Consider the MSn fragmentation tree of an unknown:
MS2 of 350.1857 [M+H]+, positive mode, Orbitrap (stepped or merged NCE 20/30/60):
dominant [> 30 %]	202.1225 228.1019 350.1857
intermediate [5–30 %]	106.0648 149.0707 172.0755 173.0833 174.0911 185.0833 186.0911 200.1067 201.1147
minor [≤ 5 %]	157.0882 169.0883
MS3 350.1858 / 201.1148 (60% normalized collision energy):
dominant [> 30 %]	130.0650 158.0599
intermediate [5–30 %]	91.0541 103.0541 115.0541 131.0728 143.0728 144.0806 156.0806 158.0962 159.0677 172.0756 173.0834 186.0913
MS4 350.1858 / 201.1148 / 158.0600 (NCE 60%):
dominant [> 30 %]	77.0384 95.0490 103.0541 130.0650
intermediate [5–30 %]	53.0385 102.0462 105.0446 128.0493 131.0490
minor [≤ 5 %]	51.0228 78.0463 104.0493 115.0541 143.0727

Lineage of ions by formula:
C21H24N3O2+, minus C8H9N2O gives C13H15NO+, minus C3H7 gives C10H8NO+
Question: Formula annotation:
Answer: C21H23N3O2
Question: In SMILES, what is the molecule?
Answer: CCn1cc(-c2ccc(OC)cc2)cc1C(=O)NC(C)c1cccnc1
Question: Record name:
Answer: 1-ETHYL-4-(4-METHOXYPHENYL)-N-[1-(PYRIDIN-3-YL)ETHYL]-1H-PYRROLE-2-CARBOXAMIDE
